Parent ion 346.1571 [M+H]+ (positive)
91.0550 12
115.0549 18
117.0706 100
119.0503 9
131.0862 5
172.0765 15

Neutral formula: C18H20FN3O3
Which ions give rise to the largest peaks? 172.0765 C8H11FNO2+, 115.0549 C6H8FO+
Precursor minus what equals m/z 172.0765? C10H10N2O
Structure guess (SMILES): Cc1ccc(-c2cnc(CCC(=O)N3CC(F)CC3C(N)=O)o2)cc1
Compound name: (2S,4R)-4-fluoro-1-{3-[5-(4-methylphenyl)-1,3-oxazol-2-yl]propanoyl}pyrrolidine-2-carboxamide
Instrument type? Bruker timsTOF Pro 2
Energy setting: 60 eV
CCS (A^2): 183.2
